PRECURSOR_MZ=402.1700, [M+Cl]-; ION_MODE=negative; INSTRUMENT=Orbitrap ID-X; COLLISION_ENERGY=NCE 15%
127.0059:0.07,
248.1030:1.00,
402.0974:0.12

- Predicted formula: C20H25N5O2
